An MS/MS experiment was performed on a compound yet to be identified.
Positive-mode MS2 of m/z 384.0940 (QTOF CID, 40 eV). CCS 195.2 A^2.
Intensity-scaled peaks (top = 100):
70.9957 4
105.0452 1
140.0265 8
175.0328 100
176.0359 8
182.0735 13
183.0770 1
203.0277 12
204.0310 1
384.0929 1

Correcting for [M+H]+, the parent compound comes out at 384.0940 - 1.0073 = 383.0867 Da.
Elemental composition C20H18ClN3OS (+2.1 ppm, RDBE 13), picked from 151 formulas within 10 ppm.
Explaining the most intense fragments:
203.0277 C10H7N2OS+, loss of C10H12ClN
182.0735 C10H13ClN+, loss of C10H6N2OS
175.0328 C9H7N2S+, loss of C11H12ClNO
140.0265 C7H7ClN+, loss of C13H12N2OS
Q: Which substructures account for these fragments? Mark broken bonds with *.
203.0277 *C(=O)Cc1csc(-c2cccnc2)n1
182.0735 *N1CCCCc2cc(Cl)ccc21
175.0328 *Cc1csc(-c2cccnc2)n1
Compound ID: 1-(7-chloro-2,3,4,5-tetrahydro-1H-1-benzazepin-1-yl)-2-[2-(pyridin-3-yl)-1,3-thiazol-4-yl]ethan-1-one; molecular formula C20H18ClN3OS; SMILES O=C(Cc1csc(-c2cccnc2)n1)N1CCCCc2cc(Cl)ccc21
